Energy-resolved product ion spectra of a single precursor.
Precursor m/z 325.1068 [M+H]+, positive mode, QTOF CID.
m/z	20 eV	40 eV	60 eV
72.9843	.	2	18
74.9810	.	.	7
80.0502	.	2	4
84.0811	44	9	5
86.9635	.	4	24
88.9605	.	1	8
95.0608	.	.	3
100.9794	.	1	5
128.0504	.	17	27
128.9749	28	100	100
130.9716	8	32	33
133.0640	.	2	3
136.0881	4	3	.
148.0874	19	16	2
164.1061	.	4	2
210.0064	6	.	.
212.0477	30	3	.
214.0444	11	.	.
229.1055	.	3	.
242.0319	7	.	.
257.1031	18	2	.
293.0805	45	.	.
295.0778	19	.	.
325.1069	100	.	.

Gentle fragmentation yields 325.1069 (C14H18ClN4O3+) as the main ion, while stronger fragmentation makes 128.9749 (C5H2ClO2+) the main ion.
1. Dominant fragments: 293.0805 C13H14ClN4O2+, 257.1031 C13H13N4O2+, 212.0477 C10H11ClNO2+, 148.0874 C8H10N3+, 128.9749 C5H2ClO2+, 128.0504 C9H6N+, 84.0811 C5H10N+, 72.9843 C3H2Cl+
2. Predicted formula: C14H17ClN4O3
3. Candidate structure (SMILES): o1ccc(C(=O)N2CCCCC2c2nc(COC)n[nH]2)c1Cl
